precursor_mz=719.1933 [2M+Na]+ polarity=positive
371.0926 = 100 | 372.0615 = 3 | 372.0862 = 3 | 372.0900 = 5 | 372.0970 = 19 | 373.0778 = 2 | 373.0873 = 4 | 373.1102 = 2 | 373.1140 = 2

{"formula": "C14H16N6O3S", "instrument": "Bruker timsTOF Pro 2", "collision_energy": "20 eV", "ccs": "263.4"}
